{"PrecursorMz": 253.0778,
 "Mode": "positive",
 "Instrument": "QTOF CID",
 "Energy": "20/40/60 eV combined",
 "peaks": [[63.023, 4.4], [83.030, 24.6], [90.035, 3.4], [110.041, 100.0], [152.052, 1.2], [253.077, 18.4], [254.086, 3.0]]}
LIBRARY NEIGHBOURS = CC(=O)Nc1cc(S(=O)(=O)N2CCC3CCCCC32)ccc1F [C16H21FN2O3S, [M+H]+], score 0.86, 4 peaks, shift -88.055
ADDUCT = [M+H-H2O]+
FORMULA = C15H11FN2O2
PRECURSOR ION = C15H10FN2O+
FRAGMENTS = 110.041 C6H5FN+, 63.023 C5H3+
SMILES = O=C(NCc1ncccc1F)c1coc2ccccc12
